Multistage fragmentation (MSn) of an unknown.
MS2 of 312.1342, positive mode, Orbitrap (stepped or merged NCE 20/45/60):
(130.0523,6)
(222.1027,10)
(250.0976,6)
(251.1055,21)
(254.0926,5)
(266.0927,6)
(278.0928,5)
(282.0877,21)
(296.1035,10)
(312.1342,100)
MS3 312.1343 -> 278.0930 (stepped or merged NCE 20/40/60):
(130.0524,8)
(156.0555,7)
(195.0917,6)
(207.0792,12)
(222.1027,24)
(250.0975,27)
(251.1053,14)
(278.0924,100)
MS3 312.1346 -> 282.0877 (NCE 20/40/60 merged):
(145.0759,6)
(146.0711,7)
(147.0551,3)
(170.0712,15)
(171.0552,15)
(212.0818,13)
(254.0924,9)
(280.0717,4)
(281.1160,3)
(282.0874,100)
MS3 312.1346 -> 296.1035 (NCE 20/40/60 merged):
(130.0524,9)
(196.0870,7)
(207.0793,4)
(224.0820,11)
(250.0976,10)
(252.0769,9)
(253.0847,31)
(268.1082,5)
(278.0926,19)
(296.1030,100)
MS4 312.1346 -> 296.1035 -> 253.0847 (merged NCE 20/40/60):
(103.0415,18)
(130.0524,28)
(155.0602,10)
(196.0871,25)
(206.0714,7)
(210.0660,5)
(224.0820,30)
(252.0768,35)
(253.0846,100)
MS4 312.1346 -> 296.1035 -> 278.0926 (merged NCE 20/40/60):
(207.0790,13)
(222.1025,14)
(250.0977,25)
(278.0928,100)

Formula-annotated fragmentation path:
C17H18N3O3+ -(CH6O)-> C16H12N3O2+
C17H18N3O3+ -(C2H6)-> C15H12N3O3+
C17H18N3O3+ -(CH4)-> C16H14N3O3+ -(H2O)-> C16H12N3O2+
Which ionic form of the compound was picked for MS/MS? [M+H]+. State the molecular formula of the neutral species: C17H17N3O3. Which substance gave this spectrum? 3,4,5-trimethoxy-N-[(4E)-quinazolin-4(1H)-ylidene]aniline. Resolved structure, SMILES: COc1cc(Nc2ncnc3ccccc23)cc(OC)c1OC.
